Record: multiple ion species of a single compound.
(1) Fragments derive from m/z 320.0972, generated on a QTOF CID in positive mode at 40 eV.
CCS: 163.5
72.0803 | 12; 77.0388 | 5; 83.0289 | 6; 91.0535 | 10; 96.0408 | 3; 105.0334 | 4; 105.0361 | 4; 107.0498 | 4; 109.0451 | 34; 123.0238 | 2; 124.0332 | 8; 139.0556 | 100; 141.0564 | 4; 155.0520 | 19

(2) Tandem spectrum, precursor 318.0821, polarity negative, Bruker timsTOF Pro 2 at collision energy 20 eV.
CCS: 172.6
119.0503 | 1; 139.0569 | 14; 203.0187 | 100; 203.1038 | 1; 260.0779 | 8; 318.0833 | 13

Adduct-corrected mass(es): 319.0899 from 320.0972 as [M+H]+; 319.0894 from 318.0821 as [M-H]-.
Identify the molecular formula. C13H18FNO5S
Which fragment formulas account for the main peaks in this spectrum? from the [M+H]+ precursor, 139.0556 C8H8FO+; 109.0451 C7H6F+; 91.0535 C7H7+; 77.0388 C6H5+; 72.0803 C4H10N+
Any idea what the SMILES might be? N(CCC)(CC(=O)O)S(=O)(=O)c1ccc(OC)c(F)c1C
